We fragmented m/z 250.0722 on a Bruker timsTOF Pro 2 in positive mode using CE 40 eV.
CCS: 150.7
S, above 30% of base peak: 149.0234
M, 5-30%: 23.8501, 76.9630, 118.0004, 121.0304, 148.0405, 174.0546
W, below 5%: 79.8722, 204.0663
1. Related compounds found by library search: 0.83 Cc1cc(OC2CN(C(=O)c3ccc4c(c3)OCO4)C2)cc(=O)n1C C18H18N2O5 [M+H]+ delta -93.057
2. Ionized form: [M+H-CH3OH]+
3. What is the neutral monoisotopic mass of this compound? 281.0899
4. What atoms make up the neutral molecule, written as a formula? C13H15NO6
5. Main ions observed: 204.0663 C11H10NO3+; 174.0546 C10H8NO2+; 149.0234 C8H5O3+; 148.0405 C8H6NO2+; 121.0304 C7H5O2+
6. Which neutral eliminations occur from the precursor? CH2O2 (formic acid (or H2O + CO)) to 204.0663
7. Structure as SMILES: COCCC(NC(=O)c1ccc2c(c1)OCO2)C(=O)O
8. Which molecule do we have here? 2-[(1,3-dioxaindan-5-yl)formamido]-4-methoxybutanoic acid
